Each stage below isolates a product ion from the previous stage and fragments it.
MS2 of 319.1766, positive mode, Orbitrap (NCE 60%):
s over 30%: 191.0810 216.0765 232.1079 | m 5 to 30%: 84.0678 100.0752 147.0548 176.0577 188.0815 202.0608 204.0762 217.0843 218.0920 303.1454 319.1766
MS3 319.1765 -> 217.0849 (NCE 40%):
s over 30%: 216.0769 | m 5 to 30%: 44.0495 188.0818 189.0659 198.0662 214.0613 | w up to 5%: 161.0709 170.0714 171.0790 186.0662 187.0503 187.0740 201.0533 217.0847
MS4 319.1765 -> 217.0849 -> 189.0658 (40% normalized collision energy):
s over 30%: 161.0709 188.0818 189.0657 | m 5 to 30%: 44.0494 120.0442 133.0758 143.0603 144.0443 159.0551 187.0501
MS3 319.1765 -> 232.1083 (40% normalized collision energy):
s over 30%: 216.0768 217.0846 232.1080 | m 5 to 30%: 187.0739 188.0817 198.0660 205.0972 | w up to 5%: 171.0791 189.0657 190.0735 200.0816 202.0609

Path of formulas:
C16H23N4O3+ -(C4H9NO)-> C12H14N3O2+
Which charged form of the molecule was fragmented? [M+H]+
Molecular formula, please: C16H22N4O3
Structure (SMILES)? c1nc(N2CCN(CCO)CC2)c2cc(OC)c(OC)cc2n1
